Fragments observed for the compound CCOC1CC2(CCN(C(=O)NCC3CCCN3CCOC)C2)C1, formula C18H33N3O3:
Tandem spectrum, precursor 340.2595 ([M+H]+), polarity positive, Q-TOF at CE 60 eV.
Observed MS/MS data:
medium, 5–30 %: 79.055, 82.030, 82.066, 84.082, 88.076, 91.055, 93.071, 96.082, 97.089, 107.050, 108.082, 110.097, 111.092, 125.072, 127.087, 142.123, 185.129
tall, > 30 %: 77.040, 153.103
CCS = 189.8
